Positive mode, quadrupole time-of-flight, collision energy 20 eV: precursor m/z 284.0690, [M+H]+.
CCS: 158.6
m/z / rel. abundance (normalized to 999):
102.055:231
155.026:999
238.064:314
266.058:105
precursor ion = C13H15ClNO4+
formula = C13H14ClNO4
smiles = COc1ccc(CC(=O)NC2(C(=O)O)CC2)c(Cl)c1
